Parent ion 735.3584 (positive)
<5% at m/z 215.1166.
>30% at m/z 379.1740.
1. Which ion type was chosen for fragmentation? [2M+Na]+
2. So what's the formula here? C19H24N4O3
3. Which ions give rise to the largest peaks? 379.1740 C19H24N4NaO3+
4. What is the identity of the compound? 2-({[(2-methoxypyridin-3-yl)methyl]carbamoyl}amino)-N-(2,4,6-trimethylphenyl)acetamide
5. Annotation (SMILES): COc1ncccc1CNC(=O)NCC(=O)Nc1c(C)cc(C)cc1C
6. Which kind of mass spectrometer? Bruker timsTOF Pro 2
7. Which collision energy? stepped 20/40/60 eV
8. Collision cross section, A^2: 264.0
